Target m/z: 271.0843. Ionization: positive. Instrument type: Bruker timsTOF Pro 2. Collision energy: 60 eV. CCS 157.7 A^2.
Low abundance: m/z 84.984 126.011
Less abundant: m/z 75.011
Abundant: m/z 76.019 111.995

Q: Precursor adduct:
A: [M+H]+
Q: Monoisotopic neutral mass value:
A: 270.0771
Q: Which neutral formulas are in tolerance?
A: C12H15ClN2O3 (-0.4 ppm), C10H20ClO4P (-6.5 ppm), C9H14F3N2O2P (+9.3 ppm); 30 CHNOPSFCl formulas within 10 ppm
Q: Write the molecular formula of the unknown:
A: C12H15ClN2O3
Q: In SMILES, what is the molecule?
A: COC1CC(CO)N(C(=O)c2ccc(Cl)cn2)C1
